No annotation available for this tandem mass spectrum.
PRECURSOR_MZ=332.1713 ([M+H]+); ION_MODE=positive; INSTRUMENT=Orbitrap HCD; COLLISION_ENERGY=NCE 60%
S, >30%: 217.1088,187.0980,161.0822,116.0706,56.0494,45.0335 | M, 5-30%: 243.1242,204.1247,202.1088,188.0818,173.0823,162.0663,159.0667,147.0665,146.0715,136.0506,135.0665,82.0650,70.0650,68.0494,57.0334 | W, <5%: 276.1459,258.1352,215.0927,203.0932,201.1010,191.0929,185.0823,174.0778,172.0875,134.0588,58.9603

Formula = C16H21N5O3
Smiles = CCc1nc(-c2ccc(N3CCN(C(=O)COC)CC3)nc2)no1
